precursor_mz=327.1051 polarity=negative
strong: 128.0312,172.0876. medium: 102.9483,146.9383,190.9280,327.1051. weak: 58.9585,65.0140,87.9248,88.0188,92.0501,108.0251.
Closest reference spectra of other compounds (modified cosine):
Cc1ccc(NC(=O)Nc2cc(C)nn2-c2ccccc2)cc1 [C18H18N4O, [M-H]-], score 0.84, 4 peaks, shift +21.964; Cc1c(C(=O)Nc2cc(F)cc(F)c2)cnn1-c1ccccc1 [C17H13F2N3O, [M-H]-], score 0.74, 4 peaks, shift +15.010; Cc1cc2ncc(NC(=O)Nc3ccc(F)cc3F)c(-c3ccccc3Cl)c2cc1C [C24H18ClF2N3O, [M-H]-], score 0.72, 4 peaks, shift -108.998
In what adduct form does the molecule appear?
[M-H]-
Theoretical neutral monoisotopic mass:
328.1136
MolecularFormula:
C17H14F2N4O
Give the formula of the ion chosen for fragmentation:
C17H13F2N4O-
Assign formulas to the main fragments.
172.0876 C10H10N3-, 128.0312 C6H4F2N-, 88.0188 C6H2N-
Classification:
Pyrazoles
Detected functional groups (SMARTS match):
urea, benzene ring, pyrazole, aryl fluoride
Annotation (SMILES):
Cc1cc(NC(=O)Nc2ccc(F)c(F)c2)n(-c2ccccc2)n1
Which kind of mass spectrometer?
Orbitrap ID-X
Collision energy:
merged NCE 15/20/60
